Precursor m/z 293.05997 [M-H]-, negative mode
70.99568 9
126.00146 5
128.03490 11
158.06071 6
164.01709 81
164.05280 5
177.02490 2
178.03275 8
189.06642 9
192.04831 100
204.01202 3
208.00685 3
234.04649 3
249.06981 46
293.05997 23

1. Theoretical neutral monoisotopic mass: 294.0674
2. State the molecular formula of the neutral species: C13H14N2O4S
3. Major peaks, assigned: 249.06981 C12H13N2O2S-, 164.01709 C8H6NOS-, 128.03490 C5H6NO3-, 126.00146 C5H4NOS-
4. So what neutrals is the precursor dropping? CO2 (carbon dioxide) to 249.06981
5. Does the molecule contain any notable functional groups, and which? carboxylic acid, amide, furan, thiazole
6. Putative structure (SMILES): Cc1sc(-c2ccco2)nc1C(=O)N(C)C(C)C(=O)O
7. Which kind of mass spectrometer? Orbitrap ID-X
8. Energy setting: NCE 20
